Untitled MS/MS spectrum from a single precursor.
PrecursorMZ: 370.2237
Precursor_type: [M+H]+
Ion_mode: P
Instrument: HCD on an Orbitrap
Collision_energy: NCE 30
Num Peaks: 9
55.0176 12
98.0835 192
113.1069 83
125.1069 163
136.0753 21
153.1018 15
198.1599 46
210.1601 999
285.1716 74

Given [M+H]+, one obtains M = 370.2237 - 1.0073 = 369.2164 Da.
Candidate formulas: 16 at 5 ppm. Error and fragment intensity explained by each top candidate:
C20H27N5O2 -0.1 ppm, 100%
C11H29FN9O2P -0.4 ppm, 99%
C17H28FN5O3 -3.2 ppm, 100%
C15H27F4N5O +3.4 ppm, 99%
C18H32N3O3P -4.6 ppm, 100%
Fragment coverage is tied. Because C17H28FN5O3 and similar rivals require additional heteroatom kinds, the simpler C20H27N5O2 is chosen (-0.1 ppm; RDBE 10).
Explaining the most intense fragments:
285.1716 C16H21N4O+, loss of C4H7NO
210.1601 C11H20N3O+, loss of C9H8N2O
198.1599 C10H20N3O+, loss of C10H8N2O
125.1069 C7H13N2+, loss of C13H15N3O2
113.1069 C6H13N2+, loss of C14H15N3O2
98.0835 C5H10N2+, loss of C15H18N3O2
Putative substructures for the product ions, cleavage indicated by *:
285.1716 *C(C)N1CCN(CCc2nc(-c3ccccc3)no2)CC1
210.1601 *CN1CCN(C(C)C(=O)NC2CC2)CC1
198.1599 *N1CCN(C(C)C(=O)NC2CC2)CC1
125.1069 *CN1CCN(C(*)C)CC1
Final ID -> CC(C(=O)NC1CC1)N1CCN(CCc2nc(-c3ccccc3)no2)CC1 | C20H27N5O2
